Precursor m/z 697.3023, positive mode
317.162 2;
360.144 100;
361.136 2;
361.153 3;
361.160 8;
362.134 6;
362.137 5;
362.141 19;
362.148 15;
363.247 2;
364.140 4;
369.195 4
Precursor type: [2M+Na]+. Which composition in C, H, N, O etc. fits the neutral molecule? C17H24ClN3O2. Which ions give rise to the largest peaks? 360.144 C17H24ClN3NaO2+. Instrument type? Bruker timsTOF Pro 2. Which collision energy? 60 eV. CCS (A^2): 254.8.
